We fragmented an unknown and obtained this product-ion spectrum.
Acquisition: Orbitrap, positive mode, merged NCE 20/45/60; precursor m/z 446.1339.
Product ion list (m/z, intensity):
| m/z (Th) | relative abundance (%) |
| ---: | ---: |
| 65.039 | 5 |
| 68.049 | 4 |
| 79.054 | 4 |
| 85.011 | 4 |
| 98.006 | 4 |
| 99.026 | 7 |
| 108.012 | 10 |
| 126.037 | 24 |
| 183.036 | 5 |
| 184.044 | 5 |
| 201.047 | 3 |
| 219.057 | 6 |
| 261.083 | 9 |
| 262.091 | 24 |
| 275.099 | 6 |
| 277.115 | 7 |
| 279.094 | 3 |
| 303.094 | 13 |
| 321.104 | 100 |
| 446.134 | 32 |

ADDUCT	[M]+
FRAGMENTS	321.104 C20H18O2P+, 303.094 C20H16OP+, 277.115 C19H18P+, 275.099 C19H16P+, 261.083 C18H14P+, 183.036 C12H8P+, 126.037 C6H8NS+, 98.006 C4H4NS+
FORMULA	C26H25NO2PS+
SMILES	Cc1ncsc1CCOC(=O)C[P+](c1ccccc1)(c1ccccc1)c1ccccc1
